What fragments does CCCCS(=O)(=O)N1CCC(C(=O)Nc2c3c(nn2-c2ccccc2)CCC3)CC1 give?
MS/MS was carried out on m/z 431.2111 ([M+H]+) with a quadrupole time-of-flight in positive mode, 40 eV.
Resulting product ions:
82.0651	2	C5H8N+
84.0808	15	C5H10N+
132.0686	8
148.0433	3	C5H10NO2S+
150.0588	18	C5H12NO2S+
173.1076	3
183.0922	18	C12H11N2+
200.1189	100	C12H14N3+
204.1057	15	C9H18NO2S+
254.1291	10	C15H16N3O+
268.1447	3	C16H18N3O+
431.2115	23	C22H31N4O3S+
CCS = 202.4
